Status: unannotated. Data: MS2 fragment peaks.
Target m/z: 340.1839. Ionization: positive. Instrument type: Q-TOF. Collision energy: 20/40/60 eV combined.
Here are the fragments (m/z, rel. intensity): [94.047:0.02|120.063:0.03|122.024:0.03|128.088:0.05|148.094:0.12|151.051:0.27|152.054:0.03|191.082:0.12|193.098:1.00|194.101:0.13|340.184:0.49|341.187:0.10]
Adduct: [M+H]+
Formula: C17H23F2N3O2
Groups: ester; tertiary amine; aniline nitrogen; pyridine; piperidine; pyrrolidine
Name: 1-(2,2-difluoroethyl)piperidin-4-yl 6-(pyrrolidin-1-yl)pyridine-3-carboxylate
Smiles: O=C(OC1CCN(CC(F)F)CC1)c1ccc(N2CCCC2)nc1
